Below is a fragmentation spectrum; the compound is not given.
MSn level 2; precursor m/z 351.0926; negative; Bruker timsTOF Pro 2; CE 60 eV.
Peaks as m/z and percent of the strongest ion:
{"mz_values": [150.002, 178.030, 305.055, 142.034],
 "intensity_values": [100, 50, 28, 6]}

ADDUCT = [M-H]-
PRECURSOR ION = C18H15N4O2S-
FRAGMENTS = 150.002 C7H4NOS-
FORMULA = C18H16N4O2S
SMILES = NC(=O)c1c(NC(=O)c2cnc3ccccc3n2)sc2c1CCCC2
